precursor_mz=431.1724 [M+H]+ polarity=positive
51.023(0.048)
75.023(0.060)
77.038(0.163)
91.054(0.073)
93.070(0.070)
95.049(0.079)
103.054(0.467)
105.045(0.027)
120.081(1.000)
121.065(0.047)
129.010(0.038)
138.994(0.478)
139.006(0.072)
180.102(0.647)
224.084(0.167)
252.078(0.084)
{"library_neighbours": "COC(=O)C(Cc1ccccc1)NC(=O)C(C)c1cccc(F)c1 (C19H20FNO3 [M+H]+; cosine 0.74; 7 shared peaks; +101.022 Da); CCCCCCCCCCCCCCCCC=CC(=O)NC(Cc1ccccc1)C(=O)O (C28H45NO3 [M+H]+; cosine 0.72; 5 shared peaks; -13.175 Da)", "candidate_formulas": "C21H29ClF2N2OS (-1.4 ppm), C23H27ClN2O4 (-1.9 ppm), C14H28F6N4S2 (-1.9 ppm), C16H26N6O6S (+3.9 ppm); 88 CHNOPSFCl formulas within 5 ppm", "formula": "C23H27ClN2O4", "smiles": "COC(=O)C(Cc1ccccc1)NC(=O)C(CC(C)C)NC(=O)c1ccc(Cl)cc1", "instrument": "Orbitrap ID-X, MSn scans merged into one pseudo-MS2", "collision_energy": "stepped or merged NCE 15/20/40/60"}
